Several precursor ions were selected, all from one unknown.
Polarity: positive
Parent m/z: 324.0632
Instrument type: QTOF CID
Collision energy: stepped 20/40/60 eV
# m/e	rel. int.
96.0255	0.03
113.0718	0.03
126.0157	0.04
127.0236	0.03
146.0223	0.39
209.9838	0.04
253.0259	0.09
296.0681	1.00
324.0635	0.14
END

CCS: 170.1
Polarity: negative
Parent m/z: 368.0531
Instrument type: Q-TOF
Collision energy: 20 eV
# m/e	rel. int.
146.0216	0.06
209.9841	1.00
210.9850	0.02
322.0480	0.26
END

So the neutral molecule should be 323.0559 from 324.0632 as [M+H]+; 323.0549 from 368.0531 as [M+HCOO]-.
So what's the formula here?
C11H12F3N3O3S
Q: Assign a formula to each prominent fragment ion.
from the [M+H]+ precursor, 296.0681 C10H13F3N3O2S+, 253.0259 C8H8F3N2O2S+, 209.9838 C6H3F3NO2S+, 146.0223 C6H3F3N+
Give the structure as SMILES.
CC1C(=O)NCCN1S(=O)(=O)c1ccc(C(F)(F)F)nc1
Give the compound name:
3-methyl-4-{[6-(trifluoromethyl)pyridin-3-yl]sulfonyl}piperazin-2-one
